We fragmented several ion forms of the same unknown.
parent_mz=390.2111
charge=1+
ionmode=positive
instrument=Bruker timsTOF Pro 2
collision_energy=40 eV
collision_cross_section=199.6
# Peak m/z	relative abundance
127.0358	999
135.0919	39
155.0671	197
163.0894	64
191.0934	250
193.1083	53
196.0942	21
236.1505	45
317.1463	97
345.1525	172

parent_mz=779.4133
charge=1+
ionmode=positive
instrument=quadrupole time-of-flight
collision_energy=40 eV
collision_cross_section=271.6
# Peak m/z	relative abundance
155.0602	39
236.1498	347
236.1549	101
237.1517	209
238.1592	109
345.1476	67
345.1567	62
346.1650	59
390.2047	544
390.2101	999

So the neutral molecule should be 389.2038 from 390.2111 as [M+H]+, 389.2030 from 779.4133 as [2M+H]+.
1. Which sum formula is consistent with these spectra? C20H25F2N5O
2. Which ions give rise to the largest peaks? from the [2M+H]+ precursor, 390.2101 C20H26F2N5O+; 236.1498 C11H18N5O+
3. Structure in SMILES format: CCC(c1ccc(F)cc1F)N1CCN(c2ccc(C(=O)N(C)C)nn2)CC1
